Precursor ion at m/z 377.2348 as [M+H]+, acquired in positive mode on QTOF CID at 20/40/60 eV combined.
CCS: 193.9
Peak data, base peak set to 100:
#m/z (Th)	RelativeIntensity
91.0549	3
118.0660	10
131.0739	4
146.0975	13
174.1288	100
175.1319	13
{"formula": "C23H28N4O", "groups": "amide, tertiary amine, aniline nitrogen, nitrile, benzene ring, piperidine", "smiles": "c1(N2CCCCC2)ccccc1CN(C)C(C)C(=O)Nc1cccc(C#N)c1"}
